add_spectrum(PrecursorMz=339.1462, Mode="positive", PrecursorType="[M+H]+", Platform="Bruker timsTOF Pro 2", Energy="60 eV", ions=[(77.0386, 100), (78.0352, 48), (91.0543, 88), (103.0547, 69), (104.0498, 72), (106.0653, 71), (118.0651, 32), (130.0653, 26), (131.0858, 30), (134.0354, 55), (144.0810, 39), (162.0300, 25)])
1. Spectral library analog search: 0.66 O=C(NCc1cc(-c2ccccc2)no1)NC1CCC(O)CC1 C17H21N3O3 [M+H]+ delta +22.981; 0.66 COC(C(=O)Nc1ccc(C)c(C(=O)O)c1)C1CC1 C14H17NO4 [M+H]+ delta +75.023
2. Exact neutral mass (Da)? 338.1379
3. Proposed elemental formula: C18H18N4O3
4. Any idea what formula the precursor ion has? C18H19N4O3+
5. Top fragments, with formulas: 106.0653 C7H8N+, 104.0498 C7H6N+, 103.0547 C8H7+, 91.0543 C7H7+, 77.0386 C6H5+
6. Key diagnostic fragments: 77.0386 = phenyl
7. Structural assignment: O=C(OCC1CCN(c2ccccc2)C1)c1ccc2n[nH]c(=O)n2c1
